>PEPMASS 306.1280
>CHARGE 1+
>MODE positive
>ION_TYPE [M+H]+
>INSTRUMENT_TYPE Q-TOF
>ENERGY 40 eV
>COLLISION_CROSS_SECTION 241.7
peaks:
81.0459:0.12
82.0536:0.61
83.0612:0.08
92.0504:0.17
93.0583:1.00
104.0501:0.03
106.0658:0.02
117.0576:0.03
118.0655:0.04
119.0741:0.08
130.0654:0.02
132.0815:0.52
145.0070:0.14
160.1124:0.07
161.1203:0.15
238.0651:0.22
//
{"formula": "C15H19N3O2S", "smiles": "Cn1cc(S(=O)(=O)N(c2ccccc2)C2CCCC2)cn1"}
